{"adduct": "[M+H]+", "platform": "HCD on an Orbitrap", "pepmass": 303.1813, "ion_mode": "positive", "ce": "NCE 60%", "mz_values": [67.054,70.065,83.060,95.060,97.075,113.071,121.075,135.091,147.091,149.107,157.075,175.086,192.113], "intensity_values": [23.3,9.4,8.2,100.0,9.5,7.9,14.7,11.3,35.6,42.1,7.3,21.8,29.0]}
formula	C16H22N4O2
rdbe	8
smiles	Cc1cc(C2CCCN(C(=O)NCCc3ccco3)C2)n[nH]1
